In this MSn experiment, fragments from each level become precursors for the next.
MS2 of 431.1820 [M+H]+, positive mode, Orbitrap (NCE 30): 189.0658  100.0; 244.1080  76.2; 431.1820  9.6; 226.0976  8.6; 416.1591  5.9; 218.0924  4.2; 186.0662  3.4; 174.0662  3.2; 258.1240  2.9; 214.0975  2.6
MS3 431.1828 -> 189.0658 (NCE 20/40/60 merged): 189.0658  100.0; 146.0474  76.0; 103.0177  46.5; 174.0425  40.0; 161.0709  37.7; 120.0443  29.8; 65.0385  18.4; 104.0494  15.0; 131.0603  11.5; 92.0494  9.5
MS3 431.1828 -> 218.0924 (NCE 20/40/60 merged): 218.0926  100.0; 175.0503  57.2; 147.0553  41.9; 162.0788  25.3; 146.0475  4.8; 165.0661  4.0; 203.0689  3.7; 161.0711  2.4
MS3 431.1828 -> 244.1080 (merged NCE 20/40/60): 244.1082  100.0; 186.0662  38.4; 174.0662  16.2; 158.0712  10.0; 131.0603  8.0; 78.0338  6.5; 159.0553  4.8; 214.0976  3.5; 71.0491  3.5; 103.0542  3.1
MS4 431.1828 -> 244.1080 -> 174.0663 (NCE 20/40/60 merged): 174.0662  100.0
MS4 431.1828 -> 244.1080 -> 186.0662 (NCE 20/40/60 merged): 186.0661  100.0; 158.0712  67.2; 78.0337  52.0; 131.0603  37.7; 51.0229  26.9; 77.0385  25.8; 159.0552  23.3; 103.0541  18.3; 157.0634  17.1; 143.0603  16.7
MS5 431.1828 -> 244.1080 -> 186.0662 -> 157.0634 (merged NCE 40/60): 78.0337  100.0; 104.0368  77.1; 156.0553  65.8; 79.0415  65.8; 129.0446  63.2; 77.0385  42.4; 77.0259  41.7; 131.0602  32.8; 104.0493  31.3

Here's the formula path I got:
C23H23N6O3+ -(C13H14N4O)-> C10H9N2O2+
C23H23N6O3+ -(C12H11N3O)-> C11H12N3O2+
C23H23N6O3+ -(C10H9N3O)-> C13H14N3O2+ -(C4H6O)-> C9H8N3O+
C23H23N6O3+ -(C10H9N3O)-> C13H14N3O2+ -(C3H6O)-> C10H8N3O+ -(CHO)-> C9H7N3+
Q: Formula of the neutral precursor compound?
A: C23H22N6O3
Q: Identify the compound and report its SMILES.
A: COc1c2ccc(C(=O)N3CC(Cn4nc(-c5cccnc5)ccc4=O)C3)cc2nn1C
